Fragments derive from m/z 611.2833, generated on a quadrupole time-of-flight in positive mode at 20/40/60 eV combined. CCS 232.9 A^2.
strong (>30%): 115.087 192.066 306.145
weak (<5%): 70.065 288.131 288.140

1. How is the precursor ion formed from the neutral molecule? [2M+H]+
2. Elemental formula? C15H19N3O4
3. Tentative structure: CCC(=O)Nc1ccc(O)c(C(=O)NC2CCCNC2=O)c1
4. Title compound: 2-hydroxy-N-(2-oxopiperidin-3-yl)-5-propanamidobenzamide
